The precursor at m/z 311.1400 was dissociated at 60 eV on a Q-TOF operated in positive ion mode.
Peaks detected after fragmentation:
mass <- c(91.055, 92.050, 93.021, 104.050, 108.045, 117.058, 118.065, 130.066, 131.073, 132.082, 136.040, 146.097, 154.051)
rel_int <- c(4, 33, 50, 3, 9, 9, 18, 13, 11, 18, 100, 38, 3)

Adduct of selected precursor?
[M+H]+
Monoisotopic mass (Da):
310.1317
Proposed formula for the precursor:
C18H19N2O3+
Single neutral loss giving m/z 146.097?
C8H7NO3
Formula:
C18H18N2O3
Does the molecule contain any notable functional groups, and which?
ester; amide; methoxy; benzene ring; pyridine
Annotated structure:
COC(=O)c1ccc(C(=O)N2CC(C)Cc3ccccc32)nc1
